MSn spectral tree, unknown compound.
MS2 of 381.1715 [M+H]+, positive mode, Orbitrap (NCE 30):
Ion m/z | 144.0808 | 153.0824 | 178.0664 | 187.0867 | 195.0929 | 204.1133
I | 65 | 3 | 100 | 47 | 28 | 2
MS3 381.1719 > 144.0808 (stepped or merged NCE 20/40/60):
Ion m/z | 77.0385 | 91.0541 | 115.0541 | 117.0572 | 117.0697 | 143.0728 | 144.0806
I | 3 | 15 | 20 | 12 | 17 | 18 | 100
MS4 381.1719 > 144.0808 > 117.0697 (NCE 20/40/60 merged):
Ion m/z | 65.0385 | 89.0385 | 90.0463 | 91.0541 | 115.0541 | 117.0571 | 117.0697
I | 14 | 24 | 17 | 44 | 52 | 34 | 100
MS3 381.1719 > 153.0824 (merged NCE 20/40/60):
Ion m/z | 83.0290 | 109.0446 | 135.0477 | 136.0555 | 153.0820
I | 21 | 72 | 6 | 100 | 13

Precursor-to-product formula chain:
C21H22FN4O2+ -(C11H12FN3O2)-> C10H10N+ -(CHN)-> C9H9+
C21H22FN4O2+ -(C13H12N2O2)-> C8H10FN2+
{"formula": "C21H21FN4O2", "smiles": "O=C(NCCc1c[nH]c2ccccc12)NC1CC(=O)N(c2ccc(F)cc2)C1"}
